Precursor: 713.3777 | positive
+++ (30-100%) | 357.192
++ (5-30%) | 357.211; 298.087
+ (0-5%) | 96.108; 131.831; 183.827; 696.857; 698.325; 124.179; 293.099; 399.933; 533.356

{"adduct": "[2M+H]+", "formula": "C19H24N4O3", "fragments": "357.192 C19H25N4O3+", "instrument": "Bruker timsTOF Pro 2", "collision_energy": "20 eV", "ccs": "274.2"}
